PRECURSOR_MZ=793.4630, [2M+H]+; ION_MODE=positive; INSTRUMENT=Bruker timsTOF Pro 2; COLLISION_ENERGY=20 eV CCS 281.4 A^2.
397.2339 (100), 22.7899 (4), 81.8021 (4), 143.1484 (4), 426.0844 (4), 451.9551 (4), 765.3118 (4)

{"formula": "C21H28N6O2", "fragments": "397.2339 C21H29N6O2+"}
